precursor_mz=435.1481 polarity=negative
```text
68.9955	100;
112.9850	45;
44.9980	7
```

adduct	[M+Cl]-
candidate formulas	C25H24N2O3 (0.0 ppm), C12H26ClF5N6O (+2.6 ppm), C15H25FN8O2S (-4.6 ppm); 55 CHNOPSFCl formulas within 5 ppm
formula	C25H24N2O3
name	10-ETHYL-11-OXO-N-(2-PHENYLPROPYL)-10,11-DIHYDRODIBENZO[B,F][1,4]OXAZEPINE-8-CARBOXAMIDE
smiles	CCN1C(=O)c2ccccc2Oc2ccc(C(=O)NCC(C)c3ccccc3)cc21
instrument	Orbitrap ID-X, MSn scans merged into one pseudo-MS2
collision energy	NCE 15/20/40/60 merged
